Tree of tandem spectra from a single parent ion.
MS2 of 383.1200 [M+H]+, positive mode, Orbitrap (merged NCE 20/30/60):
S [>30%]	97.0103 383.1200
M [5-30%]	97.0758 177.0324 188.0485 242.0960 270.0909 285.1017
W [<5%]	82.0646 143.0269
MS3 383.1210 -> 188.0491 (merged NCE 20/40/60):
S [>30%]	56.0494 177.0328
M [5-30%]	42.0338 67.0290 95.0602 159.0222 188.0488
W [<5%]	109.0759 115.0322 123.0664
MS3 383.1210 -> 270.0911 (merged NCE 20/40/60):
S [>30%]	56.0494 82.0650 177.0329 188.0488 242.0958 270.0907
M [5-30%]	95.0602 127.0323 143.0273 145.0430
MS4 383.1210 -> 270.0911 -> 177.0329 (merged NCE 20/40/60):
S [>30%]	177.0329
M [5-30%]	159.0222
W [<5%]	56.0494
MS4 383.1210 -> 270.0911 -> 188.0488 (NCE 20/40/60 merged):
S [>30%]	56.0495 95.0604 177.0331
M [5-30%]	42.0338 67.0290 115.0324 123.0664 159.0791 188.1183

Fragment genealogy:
C16H23N4O3S2+ -(C10H13NOS)-> C6H10N3O2S+
C16H23N4O3S2+ -(C5H7NS)-> C11H16N3O3S+ -(C5H6O)-> C6H10N3O2S+
- Write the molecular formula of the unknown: C16H22N4O3S2
- SMILES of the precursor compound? CCn1cnc(S(=O)(=O)N2CCC(C(=O)NCc3cccs3)CC2)c1
- Name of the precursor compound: 1-[(1-ETHYL-1H-IMIDAZOL-4-YL)SULFONYL]-N-[(THIOPHEN-2-YL)METHYL]PIPERIDINE-4-CARBOXAMIDE
